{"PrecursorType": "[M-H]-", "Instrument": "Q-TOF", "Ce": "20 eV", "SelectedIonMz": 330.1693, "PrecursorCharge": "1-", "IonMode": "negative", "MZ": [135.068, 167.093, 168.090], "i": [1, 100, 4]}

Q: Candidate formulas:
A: C15H21N7O2 (+2.7 ppm), C9H23F2N7O4 (-4.2 ppm), C10H21F4N7O (+6.7 ppm), C20H21N5 (-9.4 ppm); 32 CHNOPSFCl formulas within 10 ppm
Q: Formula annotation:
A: C15H21N7O2
Q: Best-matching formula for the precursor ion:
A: C15H20N7O2-
Q: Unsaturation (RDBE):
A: 9
Q: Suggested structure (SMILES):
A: COC1CN(C(=O)Nc2cncc(N(C)C)c2)CC1c1c[nH]nn1
